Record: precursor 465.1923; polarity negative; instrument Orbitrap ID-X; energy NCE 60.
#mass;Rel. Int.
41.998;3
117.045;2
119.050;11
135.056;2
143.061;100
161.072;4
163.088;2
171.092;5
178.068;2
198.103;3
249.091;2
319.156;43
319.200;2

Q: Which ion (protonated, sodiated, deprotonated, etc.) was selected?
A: [M-H]-
Q: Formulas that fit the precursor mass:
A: C27H30O7 (+0.9 ppm), C20H27F5N4O3 (-1.6 ppm), C28H26N4O3 (-2.0 ppm), C17H37ClFN2O7P (-3.3 ppm), C16H37F2N4O3PS2 (-3.6 ppm); 116 CHNOPSFCl formulas within 5 ppm
Q: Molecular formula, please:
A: C28H26N4O3
Q: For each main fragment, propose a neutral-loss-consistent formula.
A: 319.156 C19H19N4O-, 171.092 C11H11N2-, 161.072 C9H9N2O-, 143.061 C9H7N2-, 119.050 C8H7O-, 41.998 CNO-
Q: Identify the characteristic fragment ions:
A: 41.998 = cyanate
Q: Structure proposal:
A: O=C(Nc1cccc(C(=O)N2CCC(c3c[nH]c4ncccc34)CC2)c1)C1Cc2ccccc2O1
